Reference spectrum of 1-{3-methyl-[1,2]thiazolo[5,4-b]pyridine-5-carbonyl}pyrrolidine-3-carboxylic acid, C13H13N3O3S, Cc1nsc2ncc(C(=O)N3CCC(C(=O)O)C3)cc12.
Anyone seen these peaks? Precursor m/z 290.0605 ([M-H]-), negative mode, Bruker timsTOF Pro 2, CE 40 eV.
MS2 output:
strong (>30%): 149.0180
medium (5-30%): 81.9765 123.0024
weak (<5%): 246.0701
Collision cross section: 165.2
